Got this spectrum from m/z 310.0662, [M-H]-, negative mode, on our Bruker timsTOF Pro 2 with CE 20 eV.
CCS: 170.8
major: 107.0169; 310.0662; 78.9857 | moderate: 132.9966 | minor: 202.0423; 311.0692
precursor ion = C13H13FN3O3S-
formula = C13H14FN3O3S
smiles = CCS(=O)(=O)CC(=O)Nc1ccc(-n2cccn2)c(F)c1
